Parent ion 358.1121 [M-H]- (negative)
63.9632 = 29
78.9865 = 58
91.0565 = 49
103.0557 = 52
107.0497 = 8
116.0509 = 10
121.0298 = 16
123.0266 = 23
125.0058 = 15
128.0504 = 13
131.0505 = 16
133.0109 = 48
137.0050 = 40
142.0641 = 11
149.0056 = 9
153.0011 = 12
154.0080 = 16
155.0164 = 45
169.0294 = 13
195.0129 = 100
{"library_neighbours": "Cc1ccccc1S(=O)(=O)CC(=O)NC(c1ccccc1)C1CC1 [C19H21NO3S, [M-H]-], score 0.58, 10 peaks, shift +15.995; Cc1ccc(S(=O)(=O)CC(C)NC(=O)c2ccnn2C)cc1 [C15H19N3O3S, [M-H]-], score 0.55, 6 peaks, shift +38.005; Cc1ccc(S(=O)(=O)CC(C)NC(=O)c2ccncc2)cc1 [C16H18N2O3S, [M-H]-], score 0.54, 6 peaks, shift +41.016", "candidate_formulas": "C19H21NO4S (+0.7 ppm), C11H25N3O6S2 (+2.5 ppm), C16H20ClF2N3O2 (-5.1 ppm), C17H20F3NO2S (+7.5 ppm), C14H19ClFN5O3 (+9.3 ppm); 83 CHNOPSFCl formulas within 10 ppm", "formula": "C19H21NO4S", "precursor_ion": "C19H20NO4S-", "fragments": "195.0129 C9H7O3S-, 103.0557 C8H7-, 78.9865 CH3O2S-", "smiles": "CS(=O)(=O)c1ccccc1CC(=O)N1CCc2ccccc2C1CO", "instrument": "Bruker timsTOF Pro 2", "collision_energy": "60 eV", "ccs": "188.4"}
